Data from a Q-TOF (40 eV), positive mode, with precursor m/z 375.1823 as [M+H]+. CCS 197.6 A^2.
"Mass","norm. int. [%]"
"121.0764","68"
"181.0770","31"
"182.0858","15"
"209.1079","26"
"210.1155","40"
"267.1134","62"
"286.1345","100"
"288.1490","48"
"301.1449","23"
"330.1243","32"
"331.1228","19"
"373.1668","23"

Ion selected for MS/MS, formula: C22H23N4O2+
Lost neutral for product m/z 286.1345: C3H7NO2
Determine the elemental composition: C22H22N4O2
Elucidated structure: CCN1CC(=Cc2cc3n(n2)CCC3)c2nc3ccccc3c(C(=O)O)c2C1
